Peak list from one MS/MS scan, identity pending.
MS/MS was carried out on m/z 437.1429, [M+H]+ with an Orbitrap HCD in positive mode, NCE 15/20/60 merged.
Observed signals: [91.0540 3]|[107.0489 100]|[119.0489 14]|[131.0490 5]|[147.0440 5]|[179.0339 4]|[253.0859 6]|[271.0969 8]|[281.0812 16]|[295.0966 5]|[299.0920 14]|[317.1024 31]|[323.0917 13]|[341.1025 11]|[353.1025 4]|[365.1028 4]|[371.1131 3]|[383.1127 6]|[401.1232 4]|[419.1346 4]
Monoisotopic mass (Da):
436.1369
Formula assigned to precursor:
C21H25O10+
Which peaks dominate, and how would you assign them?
317.1024 C17H17O6+; 299.0920 C17H15O5+; 281.0812 C17H13O4+; 119.0489 C8H7O+; 107.0489 C7H7O+
The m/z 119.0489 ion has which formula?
C8H7O+
Determine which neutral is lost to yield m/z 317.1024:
C4H8O4
Are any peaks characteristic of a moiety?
107.0489 = hydroxybenzyl
Best-fit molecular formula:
C21H24O10
Degree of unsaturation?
10
State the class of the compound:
Phenylpropanoids and polyketides > Linear 1,3-diarylpropanoids > Chalcones and dihydrochalcones
Natural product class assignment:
Shikimates and Phenylpropanoids; Flavonoids; Chalcones
Substructure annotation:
ketone; phenol; alcohol; benzene ring
Structure, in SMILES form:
O=C(c1ccc(O)c(C2OC(CO)C(O)C(O)C2O)c1O)C(O)Cc1ccc(O)cc1
Proper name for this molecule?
Coatlin A
